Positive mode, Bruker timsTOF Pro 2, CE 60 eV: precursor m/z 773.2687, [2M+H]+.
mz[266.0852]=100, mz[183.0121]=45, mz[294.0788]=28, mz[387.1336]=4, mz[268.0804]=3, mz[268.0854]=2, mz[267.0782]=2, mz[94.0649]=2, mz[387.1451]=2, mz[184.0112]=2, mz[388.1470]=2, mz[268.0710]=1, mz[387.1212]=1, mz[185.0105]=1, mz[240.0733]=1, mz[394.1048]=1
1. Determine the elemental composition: C20H22N2O4S
2. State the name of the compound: 1-(4-methanesulfonylbenzoyl)-N-phenylpiperidine-3-carboxamide
3. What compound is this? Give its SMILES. CS(=O)(=O)c1ccc(C(=O)N2CCCC(C(=O)Nc3ccccc3)C2)cc1
